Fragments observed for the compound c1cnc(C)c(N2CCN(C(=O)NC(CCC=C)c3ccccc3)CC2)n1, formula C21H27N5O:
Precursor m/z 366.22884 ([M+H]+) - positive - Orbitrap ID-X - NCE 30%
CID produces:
**+++ (above 30% of base peak)** 179.12888 [C9H15N4+] 91.05386 [C7H7+]
**++ (5-30%)** 136.08661 [C7H10N3+] 205.10822 [C10H13N4O+] 145.10086 [C11H13+] 67.05391 [C5H7+]
